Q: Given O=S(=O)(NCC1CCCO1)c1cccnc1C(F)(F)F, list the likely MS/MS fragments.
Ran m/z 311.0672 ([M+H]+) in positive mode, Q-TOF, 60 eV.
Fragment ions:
75.0053 5
76.0188 14
78.0350 9
96.0251 55
100.0124 16
101.0204 24
103.0297 34
107.0168 5
108.0254 6
109.0333 5
115.9968 6
123.0365 7
126.0154 6
127.0234 100
128.0307 36
136.0436 12
144.0256 5
146.0222 37
147.0296 48
168.0697 5
